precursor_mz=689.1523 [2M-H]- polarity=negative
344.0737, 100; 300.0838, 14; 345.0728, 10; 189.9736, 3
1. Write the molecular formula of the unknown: C15H20ClNO4S
2. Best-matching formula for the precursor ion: C30H39Cl2N2O8S2-
3. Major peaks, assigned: 344.0737 C15H19ClNO4S-, 300.0838 C14H19ClNO2S-, 189.9736 C6H5ClNO2S-
4. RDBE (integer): 6
5. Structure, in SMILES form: O=C(O)CCCC1CCCCN1S(=O)(=O)c1ccc(Cl)cc1
6. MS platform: Bruker timsTOF Pro 2
7. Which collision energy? stepped 20/40/60 eV
8. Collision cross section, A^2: 243.3
